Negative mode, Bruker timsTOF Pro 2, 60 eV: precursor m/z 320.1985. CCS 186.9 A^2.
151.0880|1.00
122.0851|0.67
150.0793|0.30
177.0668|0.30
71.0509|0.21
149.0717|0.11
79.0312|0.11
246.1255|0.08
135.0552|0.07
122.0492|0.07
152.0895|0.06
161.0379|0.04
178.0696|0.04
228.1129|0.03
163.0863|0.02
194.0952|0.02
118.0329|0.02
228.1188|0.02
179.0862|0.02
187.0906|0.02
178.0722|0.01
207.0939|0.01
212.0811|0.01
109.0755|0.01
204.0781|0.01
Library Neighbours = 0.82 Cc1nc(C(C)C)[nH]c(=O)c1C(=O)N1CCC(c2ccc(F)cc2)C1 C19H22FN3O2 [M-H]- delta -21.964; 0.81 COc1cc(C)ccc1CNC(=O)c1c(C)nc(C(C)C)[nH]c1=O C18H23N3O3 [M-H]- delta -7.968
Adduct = [M-H]-
Candidate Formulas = C17H27N3O3 (+1.7 ppm), C15H32NO4P (-3.5 ppm), C16H32ClNO3 (-4.0 ppm), C12H28ClN7O (+4.3 ppm), C17H27F4N (-6.8 ppm); 15 CHNOPSFCl formulas within 10 ppm
Formula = C17H27N3O3
Precursor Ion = C17H26N3O3-
Fragments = 177.0668 C9H9N2O2-, 151.0880 C8H11N2O-, 150.0793 C8H10N2O-, 122.0851 C7H10N2-, 71.0509 C4H7O-
Groups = amide; pyrrolidine; pyrimidine
Name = 6-methyl-5-[3-(2-methylpropoxy)pyrrolidine-1-carbonyl]-2-(propan-2-yl)-3,4-dihydropyrimidin-4-one
Smiles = [nH]1c(C(C)C)nc(C)c(C(=O)N2CCC(OCC(C)C)C2)c1=O
